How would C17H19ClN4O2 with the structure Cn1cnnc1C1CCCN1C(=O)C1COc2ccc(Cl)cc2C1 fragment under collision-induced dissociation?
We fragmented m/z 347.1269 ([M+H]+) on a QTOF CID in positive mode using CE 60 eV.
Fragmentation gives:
68.0498 / 2
70.0654 / 100
77.0388 / 7
84.0558 / 94
103.0545 / 41
131.0499 / 9
132.0571 / 21
136.0875 / 7
139.0311 / 30
167.0261 / 11
Collision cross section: 169.2
